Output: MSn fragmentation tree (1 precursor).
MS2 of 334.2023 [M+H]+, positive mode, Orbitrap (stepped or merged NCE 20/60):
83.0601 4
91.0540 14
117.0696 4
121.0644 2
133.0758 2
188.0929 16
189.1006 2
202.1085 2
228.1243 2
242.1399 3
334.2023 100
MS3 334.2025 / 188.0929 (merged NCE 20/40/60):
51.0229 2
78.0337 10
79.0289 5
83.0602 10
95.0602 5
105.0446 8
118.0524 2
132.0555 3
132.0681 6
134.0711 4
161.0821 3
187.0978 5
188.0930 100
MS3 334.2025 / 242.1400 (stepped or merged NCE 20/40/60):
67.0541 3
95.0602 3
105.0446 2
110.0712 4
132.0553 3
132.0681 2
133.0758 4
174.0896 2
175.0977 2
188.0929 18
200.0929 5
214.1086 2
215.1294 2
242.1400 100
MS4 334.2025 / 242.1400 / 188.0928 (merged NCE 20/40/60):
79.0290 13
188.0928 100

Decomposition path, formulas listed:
C20H24N5+, minus C11H14 gives C9H10N5+
C20H24N5+, minus C7H8 gives C13H16N5+, minus C4H6 gives C9H10N5+
Question: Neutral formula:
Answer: C20H23N5
Question: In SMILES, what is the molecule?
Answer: Cc1cnn(-c2cc(N3CCC(Cc4ccccc4)CC3)ncn2)c1
Question: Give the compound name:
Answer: 4-(4-benzylpiperidin-1-yl)-6-(4-methyl-1H-pyrazol-1-yl)pyrimidine
